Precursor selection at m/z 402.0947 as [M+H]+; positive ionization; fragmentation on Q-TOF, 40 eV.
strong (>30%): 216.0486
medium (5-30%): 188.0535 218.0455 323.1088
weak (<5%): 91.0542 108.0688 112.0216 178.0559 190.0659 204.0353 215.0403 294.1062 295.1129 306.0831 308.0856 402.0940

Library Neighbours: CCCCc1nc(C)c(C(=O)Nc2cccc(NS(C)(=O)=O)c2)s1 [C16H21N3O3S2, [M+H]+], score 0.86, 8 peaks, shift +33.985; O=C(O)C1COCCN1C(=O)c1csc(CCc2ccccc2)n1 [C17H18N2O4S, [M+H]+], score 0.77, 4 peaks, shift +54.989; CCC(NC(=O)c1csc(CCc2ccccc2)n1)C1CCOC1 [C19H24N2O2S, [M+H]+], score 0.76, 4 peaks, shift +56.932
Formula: C19H19N3O3S2
Precursor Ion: C19H20N3O3S2+
Fragments: 323.1088 C18H17N3OS+; 216.0486 C12H10NOS+; 188.0535 C11H10NS+
Rdbe: 12
Groups: amide; aniline nitrogen; sulfonamide; benzene ring; thiazole
Smiles: Cc1nc(Cc2ccccc2)sc1C(=O)Nc1cccc(NS(C)(=O)=O)c1
Name: 2-benzyl-N-(3-methanesulfonamidophenyl)-4-methyl-1,3-thiazole-5-carboxamide
